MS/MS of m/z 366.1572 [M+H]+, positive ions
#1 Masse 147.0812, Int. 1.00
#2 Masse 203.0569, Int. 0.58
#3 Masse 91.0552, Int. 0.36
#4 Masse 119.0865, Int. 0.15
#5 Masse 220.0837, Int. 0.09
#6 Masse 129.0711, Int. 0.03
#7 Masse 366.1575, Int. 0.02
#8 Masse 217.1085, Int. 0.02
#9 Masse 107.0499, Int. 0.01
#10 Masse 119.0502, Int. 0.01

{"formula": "C19H19N5O3", "precursor_ion": "C19H20N5O3+", "fragments": "220.0837 C9H10N5O2+, 203.0569 C9H7N4O2+, 147.0812 C10H11O+, 119.0865 C9H11+, 91.0552 C7H7+", "diagnostic_ions": "91.0552 = benzyl/tropylium", "smiles": "C=CCOc1ccccc1CNC(=O)c1cnn(-c2ccc(=O)[nH]n2)c1C", "instrument": "Bruker timsTOF Pro 2", "collision_energy": "20 eV", "ccs": "193.5"}
